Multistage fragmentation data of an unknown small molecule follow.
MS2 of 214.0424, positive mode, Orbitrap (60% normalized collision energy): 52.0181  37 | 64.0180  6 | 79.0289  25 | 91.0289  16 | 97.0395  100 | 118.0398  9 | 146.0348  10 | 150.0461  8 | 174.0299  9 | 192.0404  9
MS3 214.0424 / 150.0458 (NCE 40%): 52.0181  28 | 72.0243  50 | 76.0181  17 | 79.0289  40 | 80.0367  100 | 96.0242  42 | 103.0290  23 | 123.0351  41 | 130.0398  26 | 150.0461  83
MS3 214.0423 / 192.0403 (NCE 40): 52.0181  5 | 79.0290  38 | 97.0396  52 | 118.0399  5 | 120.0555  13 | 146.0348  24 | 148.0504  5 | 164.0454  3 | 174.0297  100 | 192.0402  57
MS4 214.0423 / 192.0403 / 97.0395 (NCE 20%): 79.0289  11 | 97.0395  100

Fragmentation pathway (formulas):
C8H6F2N3O2+, minus CHFO2 gives C7H5FN3+
{"adduct": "[M+H]+", "formula": "C8H5F2N3O2", "smiles": "O=C(O)c1c(C(F)F)nc2cnccn12", "name": "2-(difluoromethyl)imidazo[1,2-a]pyrazine-3-carboxylic acid"}
